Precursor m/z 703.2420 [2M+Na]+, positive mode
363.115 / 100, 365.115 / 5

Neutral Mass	340.1257
Formula	C16H21FN2O3S
Rdbe	7
Instrument	Bruker timsTOF Pro 2
Collision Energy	60 eV
Ccs	259.5
